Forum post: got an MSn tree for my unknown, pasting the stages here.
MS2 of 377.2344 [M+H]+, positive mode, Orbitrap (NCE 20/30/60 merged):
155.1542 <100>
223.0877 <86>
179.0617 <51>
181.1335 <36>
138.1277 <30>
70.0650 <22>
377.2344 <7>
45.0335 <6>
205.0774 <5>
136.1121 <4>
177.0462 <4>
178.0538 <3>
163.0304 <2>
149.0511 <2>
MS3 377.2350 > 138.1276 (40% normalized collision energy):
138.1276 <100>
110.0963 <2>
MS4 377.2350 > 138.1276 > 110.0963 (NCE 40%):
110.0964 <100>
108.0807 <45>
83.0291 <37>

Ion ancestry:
C20H30FN4O2+ -(C11H14FN3O2)-> C9H16N+ -(C2H4)-> C7H12N+
{"formula": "C20H29FN4O2", "smiles": "O=C(Nc1cc(F)cc(N2CCOCC2)c1)N1CCC(C2CCCN2)CC1"}
